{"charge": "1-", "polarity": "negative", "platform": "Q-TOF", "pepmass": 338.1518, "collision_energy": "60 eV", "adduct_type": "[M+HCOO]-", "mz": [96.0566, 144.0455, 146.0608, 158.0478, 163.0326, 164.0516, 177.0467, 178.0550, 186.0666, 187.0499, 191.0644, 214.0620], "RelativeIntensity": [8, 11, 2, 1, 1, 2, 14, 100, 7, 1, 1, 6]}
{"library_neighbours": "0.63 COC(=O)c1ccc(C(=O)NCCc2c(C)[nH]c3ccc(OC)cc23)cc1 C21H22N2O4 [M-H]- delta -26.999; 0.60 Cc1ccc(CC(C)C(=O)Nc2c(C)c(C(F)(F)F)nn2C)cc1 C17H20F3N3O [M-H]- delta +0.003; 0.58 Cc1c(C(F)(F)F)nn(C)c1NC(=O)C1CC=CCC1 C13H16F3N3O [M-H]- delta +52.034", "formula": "C15H20FN3O2", "fragments": "178.0550 C9H7FN2O-, 177.0467 C9H6FN2O-, 144.0455 C9H6NO-", "smiles": "CCC(C)NC(=O)CNc1cc2c(cc1F)NC(=O)CC2"}
